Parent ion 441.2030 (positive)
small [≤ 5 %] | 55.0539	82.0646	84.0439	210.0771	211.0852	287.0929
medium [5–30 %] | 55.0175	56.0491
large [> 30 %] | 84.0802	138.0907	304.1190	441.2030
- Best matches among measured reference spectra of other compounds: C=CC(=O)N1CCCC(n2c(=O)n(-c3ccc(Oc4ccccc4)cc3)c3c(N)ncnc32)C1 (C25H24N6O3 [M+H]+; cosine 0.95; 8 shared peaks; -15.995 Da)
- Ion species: [M+H]+
- Neutral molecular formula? C25H24N6O2
- Elemental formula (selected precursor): C25H25N6O2+
- Main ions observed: 304.1190 C17H14N5O+, 138.0907 C8H12NO+, 84.0802 C5H10N+
- Diagnostic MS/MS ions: 84.0802 = tetrahydropyridinium (piperidine type)
- What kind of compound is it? Benzene and substituted derivatives / Diphenylethers
- Write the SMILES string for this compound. C1C(n2nc(-c3ccc(Oc4ccccc4)cc3)c3c(N)ncnc32)CCCN1C(=O)C=C
- Which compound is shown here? Ibrutinib
- Which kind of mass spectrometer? Orbitrap ID-X
- Collision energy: stepped or merged NCE 20/45/60
